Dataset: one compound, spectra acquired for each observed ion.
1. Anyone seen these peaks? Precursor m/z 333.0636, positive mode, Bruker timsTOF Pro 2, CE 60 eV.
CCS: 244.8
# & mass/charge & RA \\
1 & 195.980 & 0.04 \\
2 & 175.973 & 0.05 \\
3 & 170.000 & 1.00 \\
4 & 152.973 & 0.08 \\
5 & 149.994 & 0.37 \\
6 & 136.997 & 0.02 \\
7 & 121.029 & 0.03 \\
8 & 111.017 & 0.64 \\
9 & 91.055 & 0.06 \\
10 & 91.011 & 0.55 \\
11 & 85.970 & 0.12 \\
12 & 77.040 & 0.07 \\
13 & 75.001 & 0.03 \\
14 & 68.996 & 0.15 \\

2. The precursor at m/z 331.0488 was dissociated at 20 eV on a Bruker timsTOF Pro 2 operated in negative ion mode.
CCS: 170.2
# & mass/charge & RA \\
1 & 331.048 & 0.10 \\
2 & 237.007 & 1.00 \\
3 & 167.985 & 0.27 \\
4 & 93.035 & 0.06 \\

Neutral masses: 332.0563 from 333.0636 as [M+H]+, 332.0561 from 331.0488 as [M-H]-.
formula: C12H11F3N4O2S
fragments: from the [M+H]+ precursor, 195.980 C4HF3N3OS+; 170.000 C3H3F3N3S+; 152.973 C3F3N2S+; 68.996 CF3+
smiles: O=C(NCCOc1ccccc1)Nc1nnc(C(F)(F)F)s1
